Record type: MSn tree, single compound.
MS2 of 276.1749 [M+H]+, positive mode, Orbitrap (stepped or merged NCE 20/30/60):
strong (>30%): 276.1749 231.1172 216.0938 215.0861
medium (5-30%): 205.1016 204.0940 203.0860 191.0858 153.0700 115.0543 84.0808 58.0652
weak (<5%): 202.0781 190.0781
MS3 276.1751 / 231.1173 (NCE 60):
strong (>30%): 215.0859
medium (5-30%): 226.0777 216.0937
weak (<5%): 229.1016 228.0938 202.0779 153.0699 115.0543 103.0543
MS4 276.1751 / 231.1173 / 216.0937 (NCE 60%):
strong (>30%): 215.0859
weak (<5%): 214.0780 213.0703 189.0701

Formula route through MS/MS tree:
C20H22N+, minus C2H7N gives C18H15+, minus CH3 gives C17H12+
Candidate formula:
C20H21N
Suggested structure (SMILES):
CN(C)CCC=C1c2ccccc2C=Cc2ccccc21
Name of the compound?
cyclobenzaprine
